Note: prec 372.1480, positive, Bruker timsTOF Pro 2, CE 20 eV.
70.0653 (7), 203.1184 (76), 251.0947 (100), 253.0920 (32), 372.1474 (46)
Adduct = [M+H]+
Formula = C20H22ClN3O2
Smiles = O=C(CCN1CCCC1C(=O)Nc1ccccc1)Nc1cccc(Cl)c1
